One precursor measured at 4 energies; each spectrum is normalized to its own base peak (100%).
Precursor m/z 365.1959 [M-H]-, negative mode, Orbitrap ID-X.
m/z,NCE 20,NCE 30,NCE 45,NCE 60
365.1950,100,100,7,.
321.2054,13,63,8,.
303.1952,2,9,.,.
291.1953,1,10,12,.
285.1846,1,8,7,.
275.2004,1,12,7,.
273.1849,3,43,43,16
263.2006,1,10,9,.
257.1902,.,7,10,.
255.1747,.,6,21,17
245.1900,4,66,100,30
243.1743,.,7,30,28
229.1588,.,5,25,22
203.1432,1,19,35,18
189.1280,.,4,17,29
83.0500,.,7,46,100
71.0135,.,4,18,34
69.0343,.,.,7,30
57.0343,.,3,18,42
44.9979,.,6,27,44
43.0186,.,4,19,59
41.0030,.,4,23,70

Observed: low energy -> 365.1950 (C20H29O6-) base peak; high energy -> 83.0500 (C5H7O-) base peak.
fragments	321.2054 C19H29O4-, 291.1953 C18H27O3-, 275.2004 C18H27O2-, 273.1849 C18H25O2-, 263.2006 C17H27O2-, 255.1747 C18H23O-, 245.1900 C17H25O-, 243.1743 C17H23O-
formula	C20H30O6
class	Dihydrofurans / Furanones
smiles	CC1CCC2(C)C(CC(O)C(O)C23CO3)C1(C)CCC1=CC(O)OC1=O
